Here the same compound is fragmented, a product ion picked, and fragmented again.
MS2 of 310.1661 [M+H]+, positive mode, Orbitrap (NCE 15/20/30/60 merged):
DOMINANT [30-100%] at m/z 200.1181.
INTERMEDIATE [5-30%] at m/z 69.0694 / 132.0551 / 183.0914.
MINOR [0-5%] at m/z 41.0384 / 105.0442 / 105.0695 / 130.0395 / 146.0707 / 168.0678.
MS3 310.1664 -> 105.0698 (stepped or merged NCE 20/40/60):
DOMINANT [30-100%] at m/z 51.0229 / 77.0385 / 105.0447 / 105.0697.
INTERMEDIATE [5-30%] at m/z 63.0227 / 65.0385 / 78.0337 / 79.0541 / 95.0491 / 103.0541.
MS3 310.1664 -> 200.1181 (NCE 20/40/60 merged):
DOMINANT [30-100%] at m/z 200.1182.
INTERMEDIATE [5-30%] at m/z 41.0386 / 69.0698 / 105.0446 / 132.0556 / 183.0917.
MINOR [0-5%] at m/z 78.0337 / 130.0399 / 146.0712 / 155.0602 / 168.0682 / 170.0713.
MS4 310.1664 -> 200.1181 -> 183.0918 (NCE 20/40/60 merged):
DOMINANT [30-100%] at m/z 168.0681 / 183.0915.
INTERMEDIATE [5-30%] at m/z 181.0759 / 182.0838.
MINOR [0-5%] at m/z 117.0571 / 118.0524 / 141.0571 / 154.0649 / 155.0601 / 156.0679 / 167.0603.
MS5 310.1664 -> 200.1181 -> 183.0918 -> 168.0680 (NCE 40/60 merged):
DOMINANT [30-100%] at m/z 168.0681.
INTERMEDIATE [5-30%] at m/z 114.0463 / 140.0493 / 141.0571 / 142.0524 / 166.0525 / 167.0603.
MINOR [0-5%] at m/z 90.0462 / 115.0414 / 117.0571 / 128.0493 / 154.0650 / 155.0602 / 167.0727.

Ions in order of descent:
C17H20N5O+ -(C5H6N2O)-> C12H14N3+ -(H3N)-> C12H11N2+ -(CH3)-> C11H8N2+
{"formula": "C17H19N5O", "smiles": "Cc1ccc(OCC2CCN(c3ncccc3C#N)CC2)nn1"}
